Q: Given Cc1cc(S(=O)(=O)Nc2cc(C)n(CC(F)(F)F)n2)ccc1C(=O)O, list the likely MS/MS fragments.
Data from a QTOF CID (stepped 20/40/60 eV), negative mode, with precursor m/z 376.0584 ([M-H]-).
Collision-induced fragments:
Ion m/z|Abund %|assignment
91.055|5|C7H7-
106.041|3|C5H4N3-
107.050|3|C7H7O-
154.009|3|
155.017|48|C7H7O2S-
158.053|2|C6H6F2N3-
170.028|2|C7H8NO2S-
272.050|4|C13H10N3O2S-
292.058|16|
312.063|100|
356.054|19|C14H12F2N3O4S-
376.059|55|C14H13F3N3O4S-
